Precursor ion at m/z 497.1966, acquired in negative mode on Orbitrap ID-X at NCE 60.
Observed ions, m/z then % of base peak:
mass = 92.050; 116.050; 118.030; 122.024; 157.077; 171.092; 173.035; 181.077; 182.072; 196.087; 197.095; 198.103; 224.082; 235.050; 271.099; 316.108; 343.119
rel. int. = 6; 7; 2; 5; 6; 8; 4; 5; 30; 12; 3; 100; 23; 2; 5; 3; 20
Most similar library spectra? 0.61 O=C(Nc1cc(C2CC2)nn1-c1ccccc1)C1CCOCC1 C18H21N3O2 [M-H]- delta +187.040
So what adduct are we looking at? [M-H]-
Monoisotopic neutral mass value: 498.2056
Formula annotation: C32H26N4O2
Fragmentation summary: 343.119 C20H15N4O2-; 224.082 C13H10N3O-; 198.103 C12H12N3-; 196.087 C12H10N3-; 182.072 C11H8N3-
Neutral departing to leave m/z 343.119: C12H10
So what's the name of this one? Conivaptan
Deduced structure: Cc1nc2c([nH]1)CCN(C(=O)c1ccc(NC(=O)c3ccccc3-c3ccccc3)cc1)c1ccccc1-2
